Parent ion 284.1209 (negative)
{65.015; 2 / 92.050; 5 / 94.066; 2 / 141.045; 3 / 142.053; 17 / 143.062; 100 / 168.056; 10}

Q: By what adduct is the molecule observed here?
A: [M-H]-
Q: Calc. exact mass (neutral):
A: 285.1277
Q: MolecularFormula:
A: C16H16FN3O
Q: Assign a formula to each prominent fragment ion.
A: 168.056 C10H6N3-, 143.062 C9H7N2-, 142.053 C9H6N2-, 92.050 C6H6N-
Q: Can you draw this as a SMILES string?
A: C12CN(C(=O)c3c[nH]c(-c4ccccc4)n3)CC1C2CF
Q: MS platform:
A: Bruker timsTOF Pro 2
Q: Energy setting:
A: 60 eV
Q: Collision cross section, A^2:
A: 171.7
